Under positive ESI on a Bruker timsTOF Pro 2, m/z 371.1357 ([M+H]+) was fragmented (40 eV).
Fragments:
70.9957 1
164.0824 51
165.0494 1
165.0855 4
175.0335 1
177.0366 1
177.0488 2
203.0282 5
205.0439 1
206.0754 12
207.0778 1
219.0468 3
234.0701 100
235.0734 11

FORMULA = C16H20F2N4O2S
SMILES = Cc1nn(C)c(=O)c(-c2nc(CN3CCOC(C(F)F)C3)cs2)c1C
